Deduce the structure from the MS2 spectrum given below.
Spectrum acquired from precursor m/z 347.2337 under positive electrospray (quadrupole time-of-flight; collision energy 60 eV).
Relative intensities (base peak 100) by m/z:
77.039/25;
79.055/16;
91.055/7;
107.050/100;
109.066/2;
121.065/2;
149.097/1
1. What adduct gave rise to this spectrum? [M+H]+
2. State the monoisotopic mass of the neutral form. 346.2256
3. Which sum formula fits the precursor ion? C20H31N2O3+
4. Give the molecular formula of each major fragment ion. 107.050 C7H7O+, 79.055 C6H7+, 77.039 C6H5+
5. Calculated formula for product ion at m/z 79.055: C6H7+
6. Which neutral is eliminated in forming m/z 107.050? C13H24N2O2
7. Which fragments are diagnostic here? 91.055 = benzyl/tropylium; 77.039 = phenyl
8. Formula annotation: C20H30N2O3
9. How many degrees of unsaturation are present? 7
10. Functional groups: amide; methoxy; tertiary amine; benzene ring; pyrrolidine
11. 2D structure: COC1CC(C(=O)N2CCCC2)N(Cc2ccccc2OC(C)C)C1
